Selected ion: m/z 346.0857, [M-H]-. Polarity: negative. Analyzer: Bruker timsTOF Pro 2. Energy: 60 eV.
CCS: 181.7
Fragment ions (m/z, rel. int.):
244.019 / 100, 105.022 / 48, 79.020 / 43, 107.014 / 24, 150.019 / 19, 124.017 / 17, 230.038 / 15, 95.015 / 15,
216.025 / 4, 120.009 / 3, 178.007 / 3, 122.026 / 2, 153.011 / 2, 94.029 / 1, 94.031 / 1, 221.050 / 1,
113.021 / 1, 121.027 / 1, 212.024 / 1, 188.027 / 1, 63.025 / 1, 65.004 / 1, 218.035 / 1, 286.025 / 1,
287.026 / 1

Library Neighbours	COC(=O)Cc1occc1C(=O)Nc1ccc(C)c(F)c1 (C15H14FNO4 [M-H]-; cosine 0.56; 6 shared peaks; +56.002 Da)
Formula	C18H18ClNO4
Fragments	244.019 C13H7ClNO2-; 150.019 C7H4NO3-; 107.014 C6H3O2-; 105.022 C6H3NO-; 79.020 C5H3O-
Smiles	COC(=O)Cc1occc1C(=O)NC1(c2ccc(Cl)cc2)CCC1
